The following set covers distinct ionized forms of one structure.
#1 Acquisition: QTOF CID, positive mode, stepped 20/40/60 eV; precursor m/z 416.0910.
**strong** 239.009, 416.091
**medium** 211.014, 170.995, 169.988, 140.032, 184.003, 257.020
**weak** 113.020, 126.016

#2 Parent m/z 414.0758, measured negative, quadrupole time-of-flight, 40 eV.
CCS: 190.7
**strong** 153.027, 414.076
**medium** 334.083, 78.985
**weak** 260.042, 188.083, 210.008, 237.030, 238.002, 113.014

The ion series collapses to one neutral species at 415.0837 from 416.0910 as [M+H]+, 415.0831 from 414.0758 as [M-H]-.
Q: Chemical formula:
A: C17H19F2N3O3S2
Q: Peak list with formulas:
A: from the [M-H]- precursor, 334.083 C16H14F2N3OS-, 78.985 CH3O2S-
Q: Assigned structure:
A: CS(=O)(=O)CC1CCN(C(=O)c2csc(Nc3cc(F)cc(F)c3)n2)CC1
